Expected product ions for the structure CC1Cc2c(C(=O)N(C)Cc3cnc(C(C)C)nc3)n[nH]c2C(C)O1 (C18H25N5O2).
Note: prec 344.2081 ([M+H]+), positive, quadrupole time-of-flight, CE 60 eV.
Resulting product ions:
    m/z: 68.0221; Int: 10
    m/z: 77.0393; Int: 10
    m/z: 80.0504; Int: 29
    m/z: 91.0554; Int: 11
    m/z: 94.0662; Int: 24
    m/z: 97.0762; Int: 9
    m/z: 108.0807; Int: 18
    m/z: 116.0628; Int: 10
    m/z: 121.0759; Int: 27
    m/z: 135.0554; Int: 100
    m/z: 147.0547; Int: 8
    m/z: 179.0820; Int: 27
    m/z: 179.0862; Int: 8
    m/z: 198.1033; Int: 9
    m/z: 214.1340; Int: 12
